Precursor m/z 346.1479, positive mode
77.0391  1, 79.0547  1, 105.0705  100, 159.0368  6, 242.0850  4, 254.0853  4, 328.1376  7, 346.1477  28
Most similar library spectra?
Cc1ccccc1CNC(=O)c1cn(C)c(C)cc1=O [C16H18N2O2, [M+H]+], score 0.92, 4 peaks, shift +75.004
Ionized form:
[M+H]+
Determine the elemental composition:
C17H17F2N5O
Which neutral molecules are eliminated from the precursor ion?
H2O (water) to 328.1376
Can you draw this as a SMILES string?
Cc1ccc(Cn2nccc2NC(=O)c2ccn(CC(F)F)n2)cc1
Compound:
1-(2,2-difluoroethyl)-N-{1-[(4-methylphenyl)methyl]-1H-pyrazol-5-yl}-1H-pyrazole-3-carboxamide
Which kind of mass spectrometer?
Bruker timsTOF Pro 2
Collision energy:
20 eV
Collision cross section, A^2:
185.1
